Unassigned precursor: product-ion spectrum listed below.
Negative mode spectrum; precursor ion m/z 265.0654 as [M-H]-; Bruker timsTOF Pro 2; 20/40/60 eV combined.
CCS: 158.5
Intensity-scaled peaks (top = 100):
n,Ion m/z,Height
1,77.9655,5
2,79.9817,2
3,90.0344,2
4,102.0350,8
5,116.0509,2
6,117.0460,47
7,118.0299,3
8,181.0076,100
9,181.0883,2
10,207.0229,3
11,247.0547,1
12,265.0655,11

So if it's [M-H]-, the molecule itself is 265.0654 + 1.0073 = 266.0727 Da.
Candidates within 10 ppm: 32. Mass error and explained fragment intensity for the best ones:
C10H8F2N6O -0.3 ppm, 95%
C12H14N2O3S +0.6 ppm, 100%
C11H16ClFO4 +2.1 ppm, 88%
C7H9F3N6O2 -4.6 ppm, 93%
C13H15O4P +7.1 ppm, 88%
Assigning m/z 77.9655 as NO2S- works for C12H14N2O3S; the same peak has no subformula in C10H8F2N6O.
Final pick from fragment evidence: C12H14N2O3S, at +0.6 ppm, RDBE 7.
Diagnostic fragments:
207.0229 C9H7N2O2S-, loss of C3H6O
181.0076 C7H5N2O2S-, loss of C5H8O
102.0350 C7H4N-, loss of C5H9NO3S
77.9655 NO2S-, loss of C12H13NO
Likely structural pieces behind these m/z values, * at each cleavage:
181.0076 *NS(=O)(=O)c1cccc(C#N)c1
102.0350 *c1cccc(C#N)c1
77.9655 *NS(*)(=O)=O
The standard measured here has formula C12H14N2O3S and structure CC1(O)CC(NS(=O)(=O)c2cccc(C#N)c2)C1.
